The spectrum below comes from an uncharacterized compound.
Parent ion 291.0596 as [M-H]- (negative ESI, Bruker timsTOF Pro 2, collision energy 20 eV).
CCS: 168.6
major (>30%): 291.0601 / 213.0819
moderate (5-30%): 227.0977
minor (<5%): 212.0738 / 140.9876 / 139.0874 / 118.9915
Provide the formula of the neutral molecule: C9H16N4O3S2. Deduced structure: CCC(C)(C)C(=O)Nc1nnc(NS(C)(=O)=O)s1.
